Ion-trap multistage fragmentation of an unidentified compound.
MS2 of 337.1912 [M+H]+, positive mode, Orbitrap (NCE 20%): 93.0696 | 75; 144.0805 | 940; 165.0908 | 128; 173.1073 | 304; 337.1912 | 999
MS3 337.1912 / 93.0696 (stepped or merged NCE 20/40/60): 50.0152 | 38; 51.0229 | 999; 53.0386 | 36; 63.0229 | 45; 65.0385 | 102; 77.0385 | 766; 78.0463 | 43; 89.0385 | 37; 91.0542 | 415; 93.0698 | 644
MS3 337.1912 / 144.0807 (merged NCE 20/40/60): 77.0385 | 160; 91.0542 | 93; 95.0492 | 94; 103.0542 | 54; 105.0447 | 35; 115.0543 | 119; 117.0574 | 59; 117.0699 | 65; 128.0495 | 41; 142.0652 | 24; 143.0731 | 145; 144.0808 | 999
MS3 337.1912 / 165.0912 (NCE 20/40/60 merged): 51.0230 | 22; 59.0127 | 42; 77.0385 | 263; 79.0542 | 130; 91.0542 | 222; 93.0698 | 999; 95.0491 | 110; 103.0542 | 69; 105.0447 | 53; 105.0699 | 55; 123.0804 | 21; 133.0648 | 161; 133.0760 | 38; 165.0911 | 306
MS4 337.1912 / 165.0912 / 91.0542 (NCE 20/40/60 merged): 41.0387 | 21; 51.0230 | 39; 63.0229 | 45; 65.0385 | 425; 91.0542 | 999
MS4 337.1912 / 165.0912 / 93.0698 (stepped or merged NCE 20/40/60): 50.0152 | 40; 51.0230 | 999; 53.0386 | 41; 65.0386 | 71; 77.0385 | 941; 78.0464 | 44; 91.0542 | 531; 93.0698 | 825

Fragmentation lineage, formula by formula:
C21H25N2O2+, minus C14H16N2O2 gives C7H9+
C21H25N2O2+, minus C11H15NO2 gives C10H10N+
C21H25N2O2+, minus C11H12N2 gives C10H13O2+, minus C3H6O2 gives C7H7+
C21H25N2O2+, minus C11H12N2 gives C10H13O2+, minus C3H4O2 gives C7H9+
1. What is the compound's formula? C21H24N2O2
2. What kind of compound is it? Alkaloids and derivatives > Ibogan-type alkaloids
3. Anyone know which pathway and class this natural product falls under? Alkaloids; Tryptophan alkaloids
4. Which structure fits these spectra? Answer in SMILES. CCC1=CC2CN3CCc4c([nH]c5ccccc45)C(C(=O)OC)(C2)C13
5. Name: Catharanthine
